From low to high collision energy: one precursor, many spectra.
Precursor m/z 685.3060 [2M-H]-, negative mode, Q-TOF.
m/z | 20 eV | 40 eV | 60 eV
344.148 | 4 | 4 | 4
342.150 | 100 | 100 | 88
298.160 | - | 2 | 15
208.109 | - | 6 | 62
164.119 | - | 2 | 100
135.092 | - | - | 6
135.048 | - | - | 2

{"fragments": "208.109 C10H14N3O2-; 164.119 C9H14N3-", "formula": "C15H25N3O4S", "name": "4-methyl-2-[1-(3-methylbutanesulfonyl)piperidin-4-yl]-1H-imidazole-5-carboxylic acid", "smiles": "Cc1nc(C2CCN(S(=O)(=O)CCC(C)C)CC2)[nH]c1C(=O)O"}
